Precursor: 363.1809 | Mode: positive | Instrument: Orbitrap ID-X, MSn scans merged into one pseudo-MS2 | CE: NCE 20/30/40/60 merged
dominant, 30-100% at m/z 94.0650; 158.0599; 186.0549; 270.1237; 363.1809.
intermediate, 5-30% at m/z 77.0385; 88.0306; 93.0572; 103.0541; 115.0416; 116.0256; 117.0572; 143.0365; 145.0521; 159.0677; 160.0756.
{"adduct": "[M+H]+", "neutral_mass": "362.1743", "diagnostic_ions": "77.0385 = phenyl", "formula": "C21H22N4O2", "rdbe": "13", "groups": "amide; methoxy; tertiary amine; benzene ring; pyridine; piperazine", "smiles": "COc1ccc2nccc(C(=O)N3CCN(Cc4cccnc4)CC3)c2c1"}
